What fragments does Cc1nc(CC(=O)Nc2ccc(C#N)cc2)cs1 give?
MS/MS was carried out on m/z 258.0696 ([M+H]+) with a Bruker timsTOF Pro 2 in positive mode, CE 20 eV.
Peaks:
moz = 112.0218, rel = 999, annotation = C5H6NS+
moz = 140.0170, rel = 263, annotation = C6H6NOS+
moz = 258.0699, rel = 136, annotation = C13H12N3OS+
moz = 240.0596, rel = 41, annotation = C13H10N3S+
moz = 119.0609, rel = 25, annotation = C7H7N2+
